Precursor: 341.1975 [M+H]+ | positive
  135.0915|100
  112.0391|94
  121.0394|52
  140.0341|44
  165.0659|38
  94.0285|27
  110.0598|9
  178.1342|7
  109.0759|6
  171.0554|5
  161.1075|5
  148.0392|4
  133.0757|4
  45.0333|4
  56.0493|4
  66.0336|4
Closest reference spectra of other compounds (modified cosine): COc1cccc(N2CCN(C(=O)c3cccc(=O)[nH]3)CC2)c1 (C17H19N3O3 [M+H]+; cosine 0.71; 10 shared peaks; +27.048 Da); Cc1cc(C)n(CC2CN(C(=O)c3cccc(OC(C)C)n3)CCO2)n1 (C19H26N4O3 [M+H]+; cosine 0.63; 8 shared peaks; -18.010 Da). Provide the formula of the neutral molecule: C19H24N4O2. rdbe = 10. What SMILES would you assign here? C1CN(C(=O)c2cccc(OC(C)C)n2)CCN1c1cc(C)ccn1. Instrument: Orbitrap ID-X. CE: NCE 60.
